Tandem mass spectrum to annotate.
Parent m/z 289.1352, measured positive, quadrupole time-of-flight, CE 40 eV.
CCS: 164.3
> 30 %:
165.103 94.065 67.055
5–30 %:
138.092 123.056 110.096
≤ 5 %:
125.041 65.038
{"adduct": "[M+H]+", "precursor_ion": "C16H18FN2O2+", "formula": "C16H17FN2O2", "rdbe": "9", "smiles": "N#CC1(C(=O)N2CCOc3c(F)cccc3C2)CCCC1"}
